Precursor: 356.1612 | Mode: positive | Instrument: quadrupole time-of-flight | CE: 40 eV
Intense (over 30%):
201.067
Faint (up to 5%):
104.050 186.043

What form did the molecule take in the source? [M+H]+. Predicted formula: C19H21N3O4. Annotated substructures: carboxylic acid, amide, methoxy, benzene ring, piperidine, pyrazole. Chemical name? 6-(4-methoxy-1-phenyl-1H-pyrazole-3-carbonyl)-6-azaspiro[2.5]octane-1-carboxylic acid. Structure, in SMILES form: COc1cn(-c2ccccc2)nc1C(=O)N1CCC2(CC1)CC2C(=O)O.
